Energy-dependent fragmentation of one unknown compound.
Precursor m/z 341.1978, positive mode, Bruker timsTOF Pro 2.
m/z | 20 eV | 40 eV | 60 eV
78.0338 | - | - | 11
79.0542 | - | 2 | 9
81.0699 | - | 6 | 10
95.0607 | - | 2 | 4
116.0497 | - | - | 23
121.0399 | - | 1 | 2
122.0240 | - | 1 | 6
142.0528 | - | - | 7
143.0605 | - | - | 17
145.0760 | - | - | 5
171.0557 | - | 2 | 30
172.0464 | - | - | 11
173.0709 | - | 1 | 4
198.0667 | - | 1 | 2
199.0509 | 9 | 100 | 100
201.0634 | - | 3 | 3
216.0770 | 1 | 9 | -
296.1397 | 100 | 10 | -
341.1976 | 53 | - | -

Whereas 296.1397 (C17H18N3O2+) is the most intense fragment under gentle conditions, 199.0509 (C11H7N2O2+) prevails under harsh ones.
{"adduct": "[M+H]+", "fragments": "296.1397 C17H18N3O2+; 199.0509 C11H7N2O2+; 171.0557 C10H7N2O+; 143.0605 C9H7N2+; 78.0338 C5H4N+", "formula": "C19H24N4O2", "smiles": "c1ccncc1Oc1ncccc1C(=O)NCC1(N(C)C)CCCC1"}
